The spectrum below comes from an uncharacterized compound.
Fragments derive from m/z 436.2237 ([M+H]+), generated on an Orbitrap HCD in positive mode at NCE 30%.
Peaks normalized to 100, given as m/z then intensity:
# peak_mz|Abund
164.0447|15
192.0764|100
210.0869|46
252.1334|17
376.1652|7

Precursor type [M+H]+; M(neutral) = 436.2237 - 1.0073 = 435.2164 Da.
Even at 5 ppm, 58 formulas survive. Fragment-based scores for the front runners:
C18H29N9O2S -0.2 ppm, 100%
C25H29N3O4 +1.4 ppm, 100%
C15H27F2N9O4 +2.3 ppm, 100%
C20H30ClN7O2 +3.4 ppm, 100%
C19H30N7O3P +3.8 ppm, 100%
Tie-break: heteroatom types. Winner C25H29N3O4 (+1.4 ppm, RDBE 13); runner-up C18H29N9O2S needs more element kinds.
Consistent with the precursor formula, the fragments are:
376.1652 C22H22N3O3+, loss of C3H8O
252.1334 C12H18N3O3+, loss of C13H12O
210.0869 C9H12N3O3+, loss of C16H18O
192.0764 C9H10N3O2+, loss of C16H20O2
164.0447 C7H6N3O2+, loss of C18H24O2
Pretty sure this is CC(C)OCCCN1CC2=C(C1=O)C(c1ccc(OCc3ccccc3)cc1)NC(=O)N2 - formula checks out as C25H29N3O4.
